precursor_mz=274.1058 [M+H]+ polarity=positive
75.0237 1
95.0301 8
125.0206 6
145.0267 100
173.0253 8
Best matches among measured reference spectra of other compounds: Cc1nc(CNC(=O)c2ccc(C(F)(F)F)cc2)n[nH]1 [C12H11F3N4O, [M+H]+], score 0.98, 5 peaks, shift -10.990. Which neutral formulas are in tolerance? C8H20FN3O2S2 (+1.6 ppm), C13H14F3NO2 (+3.1 ppm), C10H21ClFNO2S (+7.2 ppm), C8H15N7O2S (-8.3 ppm); 29 CHNOPSFCl formulas within 10 ppm. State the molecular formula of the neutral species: C13H14F3NO2. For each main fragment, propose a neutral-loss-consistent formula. 145.0267 C7H4F3+. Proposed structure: O=C(c1cccc(C(F)(F)F)c1)N1CCC(O)CC1. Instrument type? Bruker timsTOF Pro 2. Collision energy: 60 eV.
